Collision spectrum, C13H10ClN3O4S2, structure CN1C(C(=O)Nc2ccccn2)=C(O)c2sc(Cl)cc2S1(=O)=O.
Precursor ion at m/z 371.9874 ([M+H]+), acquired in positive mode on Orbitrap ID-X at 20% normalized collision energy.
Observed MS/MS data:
79.0209 2
95.0602 100 C5H7N2+
121.0395 73 C6H5N2O+
162.0664 5 C8H8N3O+
164.0820 27 C8H10N3O+
187.9936 6 C7H7ClNOS+
233.9453 3 C7H5ClNO2S2+
371.9895 6
